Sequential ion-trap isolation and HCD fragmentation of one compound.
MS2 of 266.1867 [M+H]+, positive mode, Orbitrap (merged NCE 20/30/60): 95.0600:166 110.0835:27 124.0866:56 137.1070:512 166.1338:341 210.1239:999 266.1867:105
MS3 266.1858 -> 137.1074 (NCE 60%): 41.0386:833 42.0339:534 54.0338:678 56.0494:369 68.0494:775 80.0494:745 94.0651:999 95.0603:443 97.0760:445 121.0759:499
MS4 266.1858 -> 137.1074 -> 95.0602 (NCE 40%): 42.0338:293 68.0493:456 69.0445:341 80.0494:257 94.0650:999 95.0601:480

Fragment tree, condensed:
C14H24N3O2+ -(C6H11NO2)-> C8H13N2+ -(C3H6)-> C5H7N2+
Which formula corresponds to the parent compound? C14H23N3O2
Connectivity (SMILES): CC(C)c1n[nH]c2c1CN(C(=O)OC(C)(C)C)CC2
